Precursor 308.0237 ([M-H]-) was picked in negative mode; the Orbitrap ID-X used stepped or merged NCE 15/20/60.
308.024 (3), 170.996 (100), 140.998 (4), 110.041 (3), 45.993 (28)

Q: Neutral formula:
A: C13H9ClFN3O3
Q: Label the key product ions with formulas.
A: 170.996 C6H4ClN2O2-; 45.993 NO2-
Q: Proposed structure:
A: O=C(Nc1ccc(F)cc1)Nc1ccc(Cl)c([N+](=O)[O-])c1
Q: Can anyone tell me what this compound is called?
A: DTHIB
